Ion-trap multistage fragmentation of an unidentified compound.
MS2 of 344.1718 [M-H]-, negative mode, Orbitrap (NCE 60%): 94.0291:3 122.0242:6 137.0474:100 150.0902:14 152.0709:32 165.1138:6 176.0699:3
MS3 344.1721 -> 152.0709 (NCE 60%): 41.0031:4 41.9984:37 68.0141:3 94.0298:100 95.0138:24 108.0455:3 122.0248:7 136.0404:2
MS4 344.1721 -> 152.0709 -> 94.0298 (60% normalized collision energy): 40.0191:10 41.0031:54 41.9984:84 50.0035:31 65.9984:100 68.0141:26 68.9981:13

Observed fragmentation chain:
C17H22N5O3- -(C9H12N4O)-> C8H10NO2- -(C3H6O)-> C5H4NO-
Neutral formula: C17H23N5O3
Connectivity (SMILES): c1c(NC(=O)Nc2c(C)nc(N(C)C)nc2C)cc(OC)cc1OC
